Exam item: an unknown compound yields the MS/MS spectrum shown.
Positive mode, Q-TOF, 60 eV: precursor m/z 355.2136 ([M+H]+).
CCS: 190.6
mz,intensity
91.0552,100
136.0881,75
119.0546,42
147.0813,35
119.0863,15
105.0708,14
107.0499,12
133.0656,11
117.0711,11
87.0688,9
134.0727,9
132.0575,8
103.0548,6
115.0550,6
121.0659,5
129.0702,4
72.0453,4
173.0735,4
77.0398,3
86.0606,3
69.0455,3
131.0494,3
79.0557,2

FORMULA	C20H26N4O2
SMILES	CCC(Nc1ccnc(C2CC2)n1)c1ccccc1OCC(=O)N(C)C
